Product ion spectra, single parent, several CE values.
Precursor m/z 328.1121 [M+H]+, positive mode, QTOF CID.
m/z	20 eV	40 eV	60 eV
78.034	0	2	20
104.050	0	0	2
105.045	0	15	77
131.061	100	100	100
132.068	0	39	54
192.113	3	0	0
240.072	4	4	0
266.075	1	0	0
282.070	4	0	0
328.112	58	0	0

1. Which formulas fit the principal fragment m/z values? 132.068 C8H8N2+; 131.061 C8H7N2+
2. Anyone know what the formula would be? C17H17N3O2S
3. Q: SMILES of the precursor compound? CCONC(=O)c1ccc(SCc2cn3ccccc3n2)cc1
